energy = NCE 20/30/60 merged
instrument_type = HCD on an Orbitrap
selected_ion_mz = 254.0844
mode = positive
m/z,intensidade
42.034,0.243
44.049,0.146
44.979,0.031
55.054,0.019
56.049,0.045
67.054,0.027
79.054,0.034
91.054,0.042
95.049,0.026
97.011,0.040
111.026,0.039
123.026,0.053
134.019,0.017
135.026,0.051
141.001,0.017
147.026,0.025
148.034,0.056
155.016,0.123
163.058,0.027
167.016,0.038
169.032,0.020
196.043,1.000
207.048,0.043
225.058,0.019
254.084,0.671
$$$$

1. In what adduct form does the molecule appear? [M+H]+
2. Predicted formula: C12H15NO3S
3. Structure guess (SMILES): O=C(O)c1cc2c(s1)C1(CCNCC1)OCC2
